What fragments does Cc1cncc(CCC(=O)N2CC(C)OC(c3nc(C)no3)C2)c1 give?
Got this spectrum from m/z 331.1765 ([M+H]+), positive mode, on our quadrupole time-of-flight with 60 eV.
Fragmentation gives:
{"peaks": [[177.1030,7],[148.0760,32],[120.0811,100],[118.0653,3],[106.0654,35],[105.0579,3],[104.0498,2],[100.0761,5],[94.0650,3],[93.0703,3],[92.0498,16],[91.0546,4],[80.0502,4],[79.0549,11],[77.0393,21],[72.0813,4]]}
